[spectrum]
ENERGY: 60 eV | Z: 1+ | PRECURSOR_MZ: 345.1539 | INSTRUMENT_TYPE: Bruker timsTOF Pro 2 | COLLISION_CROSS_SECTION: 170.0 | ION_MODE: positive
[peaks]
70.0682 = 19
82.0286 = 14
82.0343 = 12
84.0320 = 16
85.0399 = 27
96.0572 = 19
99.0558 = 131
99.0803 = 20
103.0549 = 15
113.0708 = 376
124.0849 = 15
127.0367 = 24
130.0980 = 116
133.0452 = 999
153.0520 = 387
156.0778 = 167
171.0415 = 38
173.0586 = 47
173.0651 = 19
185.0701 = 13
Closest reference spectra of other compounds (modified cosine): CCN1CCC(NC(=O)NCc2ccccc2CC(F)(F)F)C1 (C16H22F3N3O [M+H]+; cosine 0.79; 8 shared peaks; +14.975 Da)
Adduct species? [M+H]+
Formula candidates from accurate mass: C15H19F3N4O2 (+1.8 ppm), C17H28O3S2 (-4.0 ppm), C11H26FN4O3PS (+5.5 ppm); 65 CHNOPSFCl formulas within 10 ppm
What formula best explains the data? C15H19F3N4O2
Which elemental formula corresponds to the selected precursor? C15H20F3N4O2+
Calc. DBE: 7
Molecular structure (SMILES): CNC(=O)NC1CN(C(=O)NCCc2ccc(C(F)(F)F)cc2)C1
